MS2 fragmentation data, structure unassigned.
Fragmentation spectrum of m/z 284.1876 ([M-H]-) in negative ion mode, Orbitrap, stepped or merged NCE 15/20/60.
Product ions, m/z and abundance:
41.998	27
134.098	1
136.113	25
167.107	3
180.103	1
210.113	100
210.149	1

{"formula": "C15H27NO4", "smiles": "CC(C)(C)OC(=O)NC(CCC1CCCCC1)C(=O)O"}
